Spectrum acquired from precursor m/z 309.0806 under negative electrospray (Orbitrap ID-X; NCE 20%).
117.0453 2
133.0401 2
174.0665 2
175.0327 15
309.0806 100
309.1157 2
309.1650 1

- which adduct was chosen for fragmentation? [M-H]-
- What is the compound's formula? C16H14N4OS
- Assign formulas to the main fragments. 175.0327 C9H7N2S-
- Does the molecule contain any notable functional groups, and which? amide; aniline nitrogen; benzene ring; pyridine; thiazole
- Proposed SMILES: O=C(NCc1ccncc1)c1csc(Nc2ccccc2)n1
